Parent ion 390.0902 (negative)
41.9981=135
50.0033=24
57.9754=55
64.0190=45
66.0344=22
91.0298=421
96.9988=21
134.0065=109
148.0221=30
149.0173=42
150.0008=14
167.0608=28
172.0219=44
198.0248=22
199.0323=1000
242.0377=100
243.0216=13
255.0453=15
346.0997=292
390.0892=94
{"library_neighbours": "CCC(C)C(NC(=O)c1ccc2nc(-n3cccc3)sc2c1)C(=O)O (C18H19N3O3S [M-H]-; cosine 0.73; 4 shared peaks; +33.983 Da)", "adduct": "[M-H]-", "candidate_formulas": "C23H18ClNO3 (-0.1 ppm), C15H22ClN3O5S (+1.6 ppm), C21H17N3O3S (-4.1 ppm); 79 CHNOPSFCl formulas within 5 ppm", "formula": "C21H17N3O3S", "rdbe": "15", "class": "Organic acids and derivatives > Carboxylic acids and derivatives > Amino acids, peptides, and analogues", "smiles": "O=C(NC(Cc1ccccc1)C(=O)O)c1ccc2nc(-n3cccc3)sc2c1", "instrument": "Orbitrap ID-X, MSn scans merged into one pseudo-MS2", "collision_energy": "stepped or merged NCE 20/30/40/60"}
